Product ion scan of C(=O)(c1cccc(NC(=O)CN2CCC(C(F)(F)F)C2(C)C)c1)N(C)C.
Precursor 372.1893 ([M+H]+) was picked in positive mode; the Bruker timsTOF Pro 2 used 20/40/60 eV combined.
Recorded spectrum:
72.0444 22
77.0384 25
91.0545 59
92.0497 22
93.0703 42
109.0453 47
111.0609 109
120.0448 71
120.0808 43
131.0673 35
140.0876 111
160.0937 291
165.1027 124
180.0999 999
372.1900 743
